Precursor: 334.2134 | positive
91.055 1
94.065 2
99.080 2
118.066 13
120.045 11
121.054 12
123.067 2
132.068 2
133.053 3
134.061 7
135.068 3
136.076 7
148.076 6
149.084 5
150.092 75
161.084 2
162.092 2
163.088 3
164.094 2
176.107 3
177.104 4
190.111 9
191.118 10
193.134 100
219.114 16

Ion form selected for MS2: [M+H]+
Which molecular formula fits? C18H27N3O3
Name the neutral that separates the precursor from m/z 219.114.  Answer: C6H13NO
What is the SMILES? COc1ccccc1N1CCN(C(=O)NC(C)C2CCCO2)CC1
Instrument: Bruker timsTOF Pro 2
Which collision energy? 40 eV
CCS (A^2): 183.7
